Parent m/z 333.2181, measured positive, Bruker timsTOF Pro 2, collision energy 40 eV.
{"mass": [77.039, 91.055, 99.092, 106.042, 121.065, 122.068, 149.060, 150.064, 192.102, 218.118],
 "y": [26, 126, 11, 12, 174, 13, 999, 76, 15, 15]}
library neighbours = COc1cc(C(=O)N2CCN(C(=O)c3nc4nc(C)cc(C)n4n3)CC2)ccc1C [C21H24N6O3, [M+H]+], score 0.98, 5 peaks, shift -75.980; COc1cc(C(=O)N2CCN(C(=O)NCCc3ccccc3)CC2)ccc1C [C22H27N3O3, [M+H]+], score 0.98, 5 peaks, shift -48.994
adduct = [M+H]+
formula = C19H28N2O3
precursor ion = C19H29N2O3+
diagnostic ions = 77.039 = phenyl
smiles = COc1cc(C(=O)N2CCN(CCC3CCCO3)CC2)ccc1C
